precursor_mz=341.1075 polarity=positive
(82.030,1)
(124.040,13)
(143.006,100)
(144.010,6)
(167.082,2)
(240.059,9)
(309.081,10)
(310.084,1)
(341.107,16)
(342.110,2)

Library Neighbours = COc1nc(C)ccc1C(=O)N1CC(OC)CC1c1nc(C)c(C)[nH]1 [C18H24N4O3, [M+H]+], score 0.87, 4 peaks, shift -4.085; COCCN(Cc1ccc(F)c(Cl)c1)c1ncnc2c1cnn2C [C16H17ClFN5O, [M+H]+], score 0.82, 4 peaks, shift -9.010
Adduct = [M+H]+
Formula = C16H18ClFN2O3
Precursor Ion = C16H19ClFN2O3+
Fragments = 309.081 C15H15ClFN2O2+; 143.006 C7H5ClF+
Smiles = COCCN(Cc1ccc(F)cc1Cl)C(=O)c1c(C)noc1C
Instrument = Bruker timsTOF Pro 2
Collision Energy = 20 eV
